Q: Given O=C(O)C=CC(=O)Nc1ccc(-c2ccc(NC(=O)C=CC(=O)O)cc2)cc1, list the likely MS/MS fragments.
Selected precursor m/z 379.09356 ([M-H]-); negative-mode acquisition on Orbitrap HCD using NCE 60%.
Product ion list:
237.10240 | 36;
236.09468 | 23;
220.07590 | 12;
209.07126 | 100;
194.09717 | 8;
183.09199 | 9;
182.08435 | 61;
41.99813 | 46
